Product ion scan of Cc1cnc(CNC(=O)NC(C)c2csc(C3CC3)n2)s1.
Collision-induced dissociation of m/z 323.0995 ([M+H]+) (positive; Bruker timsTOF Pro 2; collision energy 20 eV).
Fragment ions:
- +++, 30-100%: 112.0219 [C5H6NS+] 129.0485 [C5H9N2S+] 152.0533 [C8H10NS+]
- ++, 5-30%: 155.0277 [C6H7N2OS+] 169.0796 [C8H13N2S+] 195.0590 [C9H11N2OS+]
- +, 0-5%: 172.0546 [C6H10N3OS+] 323.0998 [C14H19N4OS2+]
Ion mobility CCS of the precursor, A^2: 174.6
